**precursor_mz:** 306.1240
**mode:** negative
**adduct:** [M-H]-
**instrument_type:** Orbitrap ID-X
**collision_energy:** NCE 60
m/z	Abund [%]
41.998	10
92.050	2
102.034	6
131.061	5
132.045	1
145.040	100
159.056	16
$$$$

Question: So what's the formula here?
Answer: C18H17N3O2
Question: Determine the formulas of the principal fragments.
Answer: 159.056 C9H7N2O-, 145.040 C8H5N2O-, 131.061 C8H7N2-, 102.034 C7H4N-, 41.998 CNO-
Question: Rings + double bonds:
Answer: 12
Question: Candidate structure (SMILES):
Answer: Cc1cc(C)cc(NC(=O)Cn2cnc3ccccc3c2=O)c1
